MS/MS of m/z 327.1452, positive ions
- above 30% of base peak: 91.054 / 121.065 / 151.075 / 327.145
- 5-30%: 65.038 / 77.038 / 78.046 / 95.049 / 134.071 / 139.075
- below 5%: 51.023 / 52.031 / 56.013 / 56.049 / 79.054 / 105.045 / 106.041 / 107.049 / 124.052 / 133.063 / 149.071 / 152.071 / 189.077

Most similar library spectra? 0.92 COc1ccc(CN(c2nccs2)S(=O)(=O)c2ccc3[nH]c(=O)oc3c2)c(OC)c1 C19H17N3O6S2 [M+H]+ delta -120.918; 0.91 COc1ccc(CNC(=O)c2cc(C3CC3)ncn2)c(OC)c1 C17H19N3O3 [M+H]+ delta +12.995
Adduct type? [M+H]+
Candidate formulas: C17H18N4O3 (+0.1 ppm), C13H23FO8 (+0.7 ppm), C14H27FO3S2 (-2.0 ppm), C12H27ClN4S2 (+4.2 ppm); 25 CHNOPSFCl formulas within 5 ppm
Neutral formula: C17H18N4O3
Annotated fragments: 151.075 C9H11O2+, 139.075 C8H11O2+, 134.071 C7H8N3+, 121.065 C8H9O+, 95.049 C6H7O+, 91.054 C7H7+, 78.046 C6H6+, 77.038 C6H5+
Structure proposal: c1(C)cn2nc(C(=O)NCc3ccc(OC)cc3OC)ccc2n1
Which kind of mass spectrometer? Orbitrap ID-X, MSn scans merged into one pseudo-MS2
Which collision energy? merged NCE 20/40/45/60
